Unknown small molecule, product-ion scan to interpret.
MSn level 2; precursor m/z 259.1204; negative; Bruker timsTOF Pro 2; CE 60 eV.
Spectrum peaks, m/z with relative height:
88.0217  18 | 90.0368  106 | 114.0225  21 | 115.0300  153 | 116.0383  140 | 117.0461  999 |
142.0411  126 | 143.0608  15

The [M-H]- assignment implies a neutral mass of 259.1204 + 1.0073 = 260.1277 Da.
Mass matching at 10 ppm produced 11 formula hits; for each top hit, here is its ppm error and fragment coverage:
C13H16N4O2 +1.3 ppm, 91%
C10H17FN4O3 -3.0 ppm, 7%
C8H16F4N4O +6.4 ppm, 7%
Most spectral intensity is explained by C13H16N4O2; it sits at +1.3 ppm with RDBE 8.
Fragment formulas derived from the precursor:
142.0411 C8H4N3-, loss of C5H11NO2
117.0461 C7H5N2-, loss of C6H10N2O2
116.0383 C7H4N2-, loss of C6H11N2O2
115.0300 C7H3N2-, loss of C6H12N2O2
Fragment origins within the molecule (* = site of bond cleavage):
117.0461 *c1cccc2cn[nH]c12
116.0383 *c1cccc2cn[nH]c12
115.0300 *c1cccc2cn[nH]c12
Hence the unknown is CCNC(=O)C(C)NC(=O)c1cccc2cn[nH]c12, corresponding to C13H16N4O2.
